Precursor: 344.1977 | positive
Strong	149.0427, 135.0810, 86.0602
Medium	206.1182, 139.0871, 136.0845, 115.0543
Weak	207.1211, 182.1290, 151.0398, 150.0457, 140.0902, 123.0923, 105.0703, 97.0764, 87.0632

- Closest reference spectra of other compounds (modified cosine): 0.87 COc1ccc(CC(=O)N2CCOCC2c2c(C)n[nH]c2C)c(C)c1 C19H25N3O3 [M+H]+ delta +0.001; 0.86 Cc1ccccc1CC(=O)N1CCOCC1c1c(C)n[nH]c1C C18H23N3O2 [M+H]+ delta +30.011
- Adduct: [M+H]+
- Neutral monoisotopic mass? 343.1896
- What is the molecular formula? C19H25N3O3
- Determine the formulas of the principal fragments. 206.1182 C12H16NO2+, 182.1290 C9H16N3O+, 139.0871 C7H11N2O+, 135.0810 C9H11O+, 123.0923 C7H11N2+, 115.0543 C9H7+, 105.0703 C8H9+, 86.0602 C4H8NO+
- In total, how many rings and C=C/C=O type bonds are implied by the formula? 9
- What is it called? 1-[3-(3,5-dimethyl-1H-pyrazol-4-yl)morpholin-4-yl]-2-(3-methoxy-4-methylphenyl)ethan-1-one
- Resolved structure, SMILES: COc1cc(CC(=O)N2CCOCC2c2c(C)n[nH]c2C)ccc1C
- MS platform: Bruker timsTOF Pro 2
- Energy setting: 40 eV
- Collision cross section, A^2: 175.1
